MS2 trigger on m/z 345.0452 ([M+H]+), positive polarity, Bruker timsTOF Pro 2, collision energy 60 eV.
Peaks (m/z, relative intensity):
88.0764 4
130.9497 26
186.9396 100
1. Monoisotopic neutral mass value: 344.0372
2. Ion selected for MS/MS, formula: C13H18BrN2O4+
3. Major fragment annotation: 186.9396 C6H4BrO2+, 130.9497 C4H4Br+, 88.0764 C4H10NO+
4. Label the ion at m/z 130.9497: C4H4Br+
5. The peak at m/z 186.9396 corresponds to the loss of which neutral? C7H14N2O2
6. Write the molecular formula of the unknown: C13H17BrN2O4
7. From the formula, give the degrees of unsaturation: 6
8. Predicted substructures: amide, morpholine, furan, aryl bromide
9. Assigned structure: Cc1cc(Br)oc1C(=O)NCCC(=O)N1CCOCC1
